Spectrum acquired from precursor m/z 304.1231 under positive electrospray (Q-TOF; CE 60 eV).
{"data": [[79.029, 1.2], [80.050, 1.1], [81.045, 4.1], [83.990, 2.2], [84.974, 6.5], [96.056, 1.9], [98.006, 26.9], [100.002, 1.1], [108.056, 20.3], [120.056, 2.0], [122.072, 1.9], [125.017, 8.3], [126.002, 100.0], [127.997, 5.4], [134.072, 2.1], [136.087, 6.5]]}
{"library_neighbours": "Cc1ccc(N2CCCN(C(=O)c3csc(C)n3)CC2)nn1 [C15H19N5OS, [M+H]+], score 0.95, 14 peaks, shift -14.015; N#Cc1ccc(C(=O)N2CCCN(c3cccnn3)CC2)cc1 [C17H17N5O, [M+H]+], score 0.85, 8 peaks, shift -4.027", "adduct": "[M+H]+", "candidate_formulas": "C14H17N5OS (+1.5 ppm), C13H22ClN3OS (-4.6 ppm), C8H17ClF3N7 (-9.2 ppm); 35 CHNOPSFCl formulas within 10 ppm", "formula": "C14H17N5OS", "fragments": "136.087 C7H10N3+; 126.002 C5H4NOS+; 125.017 C5H5N2S+; 108.056 C5H6N3+; 98.006 C4H4NS+", "smiles": "C(=O)(c1csc(C)n1)N1CCCN(c2cccnn2)CC1", "name": "1-(2-methyl-1,3-thiazole-4-carbonyl)-4-(pyridazin-3-yl)-1,4-diazepane"}
